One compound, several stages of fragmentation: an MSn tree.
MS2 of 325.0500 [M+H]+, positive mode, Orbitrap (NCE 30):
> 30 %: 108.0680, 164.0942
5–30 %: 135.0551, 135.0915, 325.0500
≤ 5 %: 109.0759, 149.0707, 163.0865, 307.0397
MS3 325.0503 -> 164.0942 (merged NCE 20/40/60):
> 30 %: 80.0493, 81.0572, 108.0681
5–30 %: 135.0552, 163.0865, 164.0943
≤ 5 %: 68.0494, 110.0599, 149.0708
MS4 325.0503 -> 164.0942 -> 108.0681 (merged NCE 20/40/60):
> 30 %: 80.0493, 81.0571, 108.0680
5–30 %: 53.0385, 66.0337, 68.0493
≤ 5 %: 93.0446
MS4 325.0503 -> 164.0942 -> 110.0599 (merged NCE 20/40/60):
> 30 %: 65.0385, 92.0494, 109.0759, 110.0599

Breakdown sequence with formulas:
C15H15Cl2N2O2+ -(C6H3Cl2O)-> C9H12N2O+ -(C3H4O)-> C6H8N2+
Formula	C15H14Cl2N2O2
Smiles	O=C(Nc1cc(C)ccn1)C(C)Oc1ccc(Cl)cc1Cl
